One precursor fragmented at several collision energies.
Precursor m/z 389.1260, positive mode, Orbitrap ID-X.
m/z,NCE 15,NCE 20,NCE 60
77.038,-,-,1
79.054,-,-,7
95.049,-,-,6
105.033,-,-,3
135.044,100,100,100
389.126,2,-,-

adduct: [M+H]+
fragments: 135.044 C8H7O2+
formula: C20H21ClN2O4
smiles: O=C(COc1ccc(Cl)cc1)N1CCN(Cc2ccc3c(c2)OCO3)CC1
name: fipexide
